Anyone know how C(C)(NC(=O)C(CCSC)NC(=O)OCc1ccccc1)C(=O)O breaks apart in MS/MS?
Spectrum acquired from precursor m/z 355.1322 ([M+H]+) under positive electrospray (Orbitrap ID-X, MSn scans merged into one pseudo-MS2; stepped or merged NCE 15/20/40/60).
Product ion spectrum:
# +++ (>30%)
56.0494	74.0599	91.0540	171.0765	217.0818
# ++ (5-30%)
44.0495	65.0384	72.0442	84.0443	88.0392	99.0551	118.0498	127.0865	173.0921
# + (<5%)
71.0602	100.0392
